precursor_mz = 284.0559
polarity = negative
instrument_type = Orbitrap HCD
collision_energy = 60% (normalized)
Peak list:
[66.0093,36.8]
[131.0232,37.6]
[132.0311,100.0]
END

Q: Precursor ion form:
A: [M-H]-
Q: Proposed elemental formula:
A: C10H12ClN5O3
Q: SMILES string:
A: c12ncn(C3CC(O)C(CO)O3)c1nc(Cl)nc2N
Q: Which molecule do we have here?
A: Cladribine
